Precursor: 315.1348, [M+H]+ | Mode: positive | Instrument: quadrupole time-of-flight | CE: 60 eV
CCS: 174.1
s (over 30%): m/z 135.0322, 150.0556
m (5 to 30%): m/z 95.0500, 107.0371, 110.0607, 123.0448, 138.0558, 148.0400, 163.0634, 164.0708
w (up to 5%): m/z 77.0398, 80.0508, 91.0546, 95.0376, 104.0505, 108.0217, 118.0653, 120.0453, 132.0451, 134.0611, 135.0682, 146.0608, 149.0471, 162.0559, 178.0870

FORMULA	C17H18N2O4
SMILES	C1CC1c1cc(C(=O)N2CC(C)Oc3ccc(OC)cc32)on1
